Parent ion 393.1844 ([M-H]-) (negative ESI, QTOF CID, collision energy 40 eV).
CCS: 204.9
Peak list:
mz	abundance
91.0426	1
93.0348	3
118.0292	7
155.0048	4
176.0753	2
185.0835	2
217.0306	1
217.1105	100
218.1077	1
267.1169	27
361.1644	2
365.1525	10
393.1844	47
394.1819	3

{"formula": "C20H30N2O4S", "smiles": "O=S(=O)(c1cccc(NC(=O)CC2(OC)CCC2)c1)N(C)C1CCCCC1"}
